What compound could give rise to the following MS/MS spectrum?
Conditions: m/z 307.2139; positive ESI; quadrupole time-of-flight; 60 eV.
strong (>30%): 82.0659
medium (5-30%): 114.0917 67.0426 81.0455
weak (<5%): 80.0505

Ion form [M+H]+; neutral M computed as 307.2139 - 1.0073 = 306.2066.
Formula: C16H26N4O2, +3.4 ppm, RDBE 6 (one of 12 candidates at 10 ppm).
Fragment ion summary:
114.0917 C6H12NO+, loss of C10H15N3O
82.0659 C5H8N+, loss of C11H19N3O2
81.0455 C4H5N2+, loss of C12H22N2O2
80.0505 C5H6N+, loss of C11H21N3O2
67.0426 C4H5N+, loss of C12H22N3O2
Which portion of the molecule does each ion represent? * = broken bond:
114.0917 *C1CC(OC)CN1C
82.0659 *C1CC(*)N(C)C1
81.0455 *Cc1ccn(*)n1
80.0505 *C1CC(*)N(C)C1
Final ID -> CN1CC(OC)CC1C(=O)NCc1ccn(C2CCCC2)n1 | C16H26N4O2
A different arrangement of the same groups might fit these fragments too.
